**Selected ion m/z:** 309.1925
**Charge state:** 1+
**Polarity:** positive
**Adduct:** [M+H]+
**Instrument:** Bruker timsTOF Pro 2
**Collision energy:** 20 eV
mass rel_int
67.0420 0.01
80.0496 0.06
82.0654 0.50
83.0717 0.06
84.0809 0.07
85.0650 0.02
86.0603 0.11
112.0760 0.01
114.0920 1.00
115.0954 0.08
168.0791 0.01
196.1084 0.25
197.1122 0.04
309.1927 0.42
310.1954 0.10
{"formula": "C15H24N4O3", "name": "ethyl 2-[(1-methoxypiperidin-4-yl)(methyl)amino]-4-methylpyrimidine-5-carboxylate", "smiles": "CCOC(=O)c1cnc(N(C)C2CCN(OC)CC2)nc1C"}
